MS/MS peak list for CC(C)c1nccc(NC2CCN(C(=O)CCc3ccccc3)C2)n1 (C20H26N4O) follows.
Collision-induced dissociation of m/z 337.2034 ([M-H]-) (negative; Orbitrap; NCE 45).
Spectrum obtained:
| m/z | rel. int. | ion |
|---|---|---|
| 136.0878 | 54 | C7H10N3- |
| 150.1034 | 4 | C8H12N3- |
| 162.1037 | 4 | C9H12N3- |
| 176.1192 | 3 | C10H14N3- |
| 177.1145 | 7 | C9H13N4- |
| 203.1302 | 10 | C11H15N4- |
| 205.1460 | 100 | C11H17N4- |
